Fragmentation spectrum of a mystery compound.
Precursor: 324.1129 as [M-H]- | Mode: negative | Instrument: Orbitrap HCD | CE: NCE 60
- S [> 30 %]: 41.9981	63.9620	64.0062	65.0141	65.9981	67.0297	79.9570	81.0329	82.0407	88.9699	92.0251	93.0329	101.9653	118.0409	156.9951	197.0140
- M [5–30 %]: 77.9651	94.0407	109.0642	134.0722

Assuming [M-H]-, what neutral mass results? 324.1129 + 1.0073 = 325.1202 Da.
Within 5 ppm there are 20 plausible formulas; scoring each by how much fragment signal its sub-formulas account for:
C8H20ClN9OS +0.5 ppm, 68%
C10H17F2N5O5 +1.2 ppm, 68%
C13H19N5O3S -2.1 ppm, 100%
C13H16F5N3O -3.6 ppm, 74%
m/z 63.9620 is explained by C13H19N5O3S as O2S-; no subformula of C13H16F5N3O matches it.
With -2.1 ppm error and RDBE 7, C13H19N5O3S fits the fragments better than the alternatives.
Product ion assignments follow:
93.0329 C4H3N3-, loss of C9H15N2O3S
92.0251 C4H2N3-, loss of C9H16N2O3S
79.9570 O3S-, loss of C13H18N5
67.0297 C3H3N2-, loss of C10H15N3O3S
65.9981 C3NO-, loss of C10H18N4O2S
65.0141 C3HN2-, loss of C10H17N3O3S
63.9620 O2S-, loss of C13H18N5O
Rough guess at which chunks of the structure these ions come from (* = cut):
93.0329 *Cn1nccc1N*
92.0251 *Cn1nccc1N*
67.0297 *c1ccnn1*
65.0141 *c1ccnn1*
Result: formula C13H19N5O3S, SMILES CCn1nccc1NS(=O)(=O)c1cnn2c1OCC(C)(C)C2
